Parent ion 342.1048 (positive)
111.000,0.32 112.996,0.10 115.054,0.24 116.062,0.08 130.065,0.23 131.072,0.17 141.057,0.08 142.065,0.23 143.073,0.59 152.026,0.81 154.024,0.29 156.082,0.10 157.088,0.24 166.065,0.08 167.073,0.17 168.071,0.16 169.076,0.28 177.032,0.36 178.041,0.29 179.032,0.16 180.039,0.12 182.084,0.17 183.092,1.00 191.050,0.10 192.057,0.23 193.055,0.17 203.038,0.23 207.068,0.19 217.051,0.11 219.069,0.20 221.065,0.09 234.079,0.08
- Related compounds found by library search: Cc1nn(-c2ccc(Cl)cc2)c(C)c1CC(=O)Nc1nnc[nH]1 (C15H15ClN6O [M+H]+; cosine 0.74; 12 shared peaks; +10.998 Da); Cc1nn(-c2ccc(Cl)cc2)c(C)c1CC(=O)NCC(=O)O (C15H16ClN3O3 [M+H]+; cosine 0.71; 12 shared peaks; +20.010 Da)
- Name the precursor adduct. [M+H]+
- Exact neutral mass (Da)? 341.0965
- From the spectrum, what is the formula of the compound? C15H20ClN3O2S
- State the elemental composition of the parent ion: C15H21ClN3O2S+
- Top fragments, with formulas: 219.069 C12H12ClN2+; 203.038 C11H8ClN2+; 183.092 C12H11N2+; 169.076 C11H9N2+; 111.000 C6H4Cl+
- Any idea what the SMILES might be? Cc1nn(-c2ccc(Cl)cc2)c(C)c1CNCCS(C)(=O)=O
- Which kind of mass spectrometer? Bruker timsTOF Pro 2
- Which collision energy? 60 eV
- Collision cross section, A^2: 174.6
